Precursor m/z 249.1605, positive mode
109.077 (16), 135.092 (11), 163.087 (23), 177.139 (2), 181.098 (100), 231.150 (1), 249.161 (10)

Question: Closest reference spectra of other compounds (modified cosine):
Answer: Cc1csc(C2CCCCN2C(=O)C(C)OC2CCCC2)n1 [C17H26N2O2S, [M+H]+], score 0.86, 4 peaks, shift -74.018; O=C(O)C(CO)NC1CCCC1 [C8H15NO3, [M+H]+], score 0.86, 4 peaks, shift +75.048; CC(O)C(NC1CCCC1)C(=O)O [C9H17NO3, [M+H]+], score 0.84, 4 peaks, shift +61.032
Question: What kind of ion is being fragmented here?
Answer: [M+H]+
Question: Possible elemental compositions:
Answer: C14H20N2O2 (+3.0 ppm), C12H25O3P (-3.7 ppm), C9H21ClN6 (+6.5 ppm), C7H17FN8O (+9.2 ppm); 7 CHNOPSFCl formulas within 10 ppm
Question: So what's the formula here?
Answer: C14H20N2O2
Question: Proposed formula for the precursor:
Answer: C14H21N2O2+
Question: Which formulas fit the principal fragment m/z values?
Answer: 181.098 C9H13N2O2+, 163.087 C9H11N2O+, 135.092 C8H11N2+, 109.077 C6H9N2+
Question: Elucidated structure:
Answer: C1CCC(Nc2cccc(NC(=O)C(C)O)c2)C1
Question: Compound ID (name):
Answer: (2S)-N-[3-(cyclopentylamino)phenyl]-2-hydroxypropanamide
Question: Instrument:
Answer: Bruker timsTOF Pro 2
Question: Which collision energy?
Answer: 20 eV
Question: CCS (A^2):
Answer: 163.8
